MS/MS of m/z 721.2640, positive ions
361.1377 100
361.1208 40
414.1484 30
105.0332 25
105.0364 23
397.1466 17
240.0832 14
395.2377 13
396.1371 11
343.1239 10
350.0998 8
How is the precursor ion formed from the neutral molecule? [2M+H]+. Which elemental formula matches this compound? C19H18F2N2O3. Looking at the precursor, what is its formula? C38H37F4N4O6+. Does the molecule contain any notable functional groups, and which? amide; phenol; benzene ring; piperidine; aryl fluoride. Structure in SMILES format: O=C(NC1CCN(C(=O)c2cc(F)c(O)c(F)c2)CC1)c1ccccc1. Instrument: Bruker timsTOF Pro 2. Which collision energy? 40 eV. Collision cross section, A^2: 252.7.
